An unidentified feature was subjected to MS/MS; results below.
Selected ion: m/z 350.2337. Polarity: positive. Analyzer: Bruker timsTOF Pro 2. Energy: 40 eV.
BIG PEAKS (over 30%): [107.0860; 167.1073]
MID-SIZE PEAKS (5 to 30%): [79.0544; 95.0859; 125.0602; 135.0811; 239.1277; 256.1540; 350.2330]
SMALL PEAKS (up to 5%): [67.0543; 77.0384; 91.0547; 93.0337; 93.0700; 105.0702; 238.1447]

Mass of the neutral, [M+H]+ basis: 350.2337 - 1.0073 = 349.2264 Da
How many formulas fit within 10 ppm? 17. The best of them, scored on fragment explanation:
C20H31NO4 +3.2 ppm, 94%
C14H32N5O3P +6.1 ppm, 84%
C13H28FN7O3 +7.6 ppm, 85%
Preferred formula C20H31NO4 -- +3.2 ppm, RDBE 6, strongest fragment support.
Fragments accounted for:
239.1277 C13H19O4+, loss of C7H13N
167.1073 C10H15O2+, loss of C10H17NO2
135.0811 C9H11O+, loss of C11H21NO3
125.0602 C7H9O2+, loss of C13H23NO2
107.0860 C8H11+, loss of C12H21NO4
95.0859 C7H11+, loss of C13H21NO4
79.0544 C6H7+, loss of C14H25NO4
Fragment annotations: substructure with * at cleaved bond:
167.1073 *C12CCC(C(=O)OC)(CC1)CC2
107.0860 *C12CCC(*)(CC1)CC2
95.0859 *CC1(*)CCCCC1
79.0544 *C1(*)CCCCC1
The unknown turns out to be methyl 4-{1-oxa-4-azaspiro[5.5]undecane-4-carbonyl}bicyclo[2.2.2]octane-1-carboxylate; its formula is C20H31NO4 and its SMILES is C1CCCCC12CN(C(=O)C13CCC(C(=O)OC)(CC1)CC3)CCO2.
